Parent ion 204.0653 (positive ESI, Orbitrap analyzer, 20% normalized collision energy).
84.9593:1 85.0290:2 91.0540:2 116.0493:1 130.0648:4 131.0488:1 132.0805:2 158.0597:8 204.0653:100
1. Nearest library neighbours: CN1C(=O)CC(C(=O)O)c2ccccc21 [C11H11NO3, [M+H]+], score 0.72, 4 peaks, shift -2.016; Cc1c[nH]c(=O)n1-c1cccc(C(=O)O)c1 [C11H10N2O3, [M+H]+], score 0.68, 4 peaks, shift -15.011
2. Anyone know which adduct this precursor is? [M+H]+
3. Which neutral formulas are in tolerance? C11H9NO3 (-1.1 ppm), C6H10ClN5O (+3.1 ppm), C5H10N5O2P (+4.0 ppm); 4 CHNOPSFCl formulas within 5 ppm
4. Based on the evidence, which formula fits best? C11H9NO3
5. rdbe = 8
6. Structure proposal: O=C(O)c1ncc(Cc2ccccc2)o1
